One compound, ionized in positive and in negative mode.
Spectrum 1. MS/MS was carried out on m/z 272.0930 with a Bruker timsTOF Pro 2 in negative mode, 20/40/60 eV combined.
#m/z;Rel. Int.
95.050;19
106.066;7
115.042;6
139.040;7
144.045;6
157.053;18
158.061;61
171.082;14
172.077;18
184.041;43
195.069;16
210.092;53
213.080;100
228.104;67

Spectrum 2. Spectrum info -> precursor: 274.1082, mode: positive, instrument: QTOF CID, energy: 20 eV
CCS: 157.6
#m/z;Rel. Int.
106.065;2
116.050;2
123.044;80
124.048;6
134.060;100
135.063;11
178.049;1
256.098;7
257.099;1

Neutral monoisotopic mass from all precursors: 273.1003 from 272.0930 as [M-H]-; 273.1009 from 274.1082 as [M+H]+.
- Determine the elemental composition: C15H15NO4
- Can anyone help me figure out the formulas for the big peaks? from the [M+H]+ precursor, 256.098 C15H14NO3+, 134.060 C8H8NO+, 123.044 C7H7O2+
- Inferred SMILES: CCc1ccc(C(=O)N(C)c2ccccc2C(=O)O)o1
